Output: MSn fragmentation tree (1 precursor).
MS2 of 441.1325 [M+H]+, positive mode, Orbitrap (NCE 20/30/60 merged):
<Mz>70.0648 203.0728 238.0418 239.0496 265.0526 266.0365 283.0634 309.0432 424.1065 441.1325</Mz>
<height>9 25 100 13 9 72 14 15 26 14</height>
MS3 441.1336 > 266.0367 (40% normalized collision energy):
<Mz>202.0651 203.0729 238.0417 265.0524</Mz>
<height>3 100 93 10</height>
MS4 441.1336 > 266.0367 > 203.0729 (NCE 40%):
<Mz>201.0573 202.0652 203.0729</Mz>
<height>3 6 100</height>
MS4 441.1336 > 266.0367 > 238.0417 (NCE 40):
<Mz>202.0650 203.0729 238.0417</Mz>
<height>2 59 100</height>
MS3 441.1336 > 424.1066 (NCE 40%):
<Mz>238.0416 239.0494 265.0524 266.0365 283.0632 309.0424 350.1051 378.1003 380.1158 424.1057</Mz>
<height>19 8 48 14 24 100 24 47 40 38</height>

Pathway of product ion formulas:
C22H22ClN4O4+ -(C6H13N3O3)-> C16H9ClNO+ -(CClO)-> C15H9N+
C22H22ClN4O4+ -(C6H13N3O3)-> C16H9ClNO+ -(CO)-> C15H9ClN+
C22H22ClN4O4+ -(H3N)-> C22H19ClN3O4+
{"formula": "C22H21ClN4O4", "name": "EiM08-22269", "smiles": "NC(=O)NCCCC(NC(=O)c1cc(-c2ccc(Cl)cc2)nc2ccccc12)C(=O)O"}
